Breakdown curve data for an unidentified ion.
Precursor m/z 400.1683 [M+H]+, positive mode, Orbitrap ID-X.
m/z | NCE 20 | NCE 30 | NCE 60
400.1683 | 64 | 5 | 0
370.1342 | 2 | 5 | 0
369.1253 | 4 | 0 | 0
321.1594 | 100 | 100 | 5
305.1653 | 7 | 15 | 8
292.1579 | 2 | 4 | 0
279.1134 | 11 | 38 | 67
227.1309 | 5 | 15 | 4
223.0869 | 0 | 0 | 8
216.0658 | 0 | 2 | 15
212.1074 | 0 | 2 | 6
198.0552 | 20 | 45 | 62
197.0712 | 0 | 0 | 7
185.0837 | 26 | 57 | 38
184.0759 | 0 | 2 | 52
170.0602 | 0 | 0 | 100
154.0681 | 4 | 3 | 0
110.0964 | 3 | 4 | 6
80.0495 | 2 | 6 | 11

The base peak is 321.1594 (C20H21N2O2+) when the collision energy is low and 170.0602 (C11H8NO+) when it is high.
Question: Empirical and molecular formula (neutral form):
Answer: C21H25N3O3S
Question: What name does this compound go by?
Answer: 7-(methylimino)-1-[3-(pyridin-2-yloxy)benzoyl]-7lambda6-thia-1-azaspiro[4.5]decan-7-one
Question: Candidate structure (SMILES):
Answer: CN=S1(=O)CCCC2(CCCN2C(=O)c2cccc(Oc3ccccn3)c2)C1
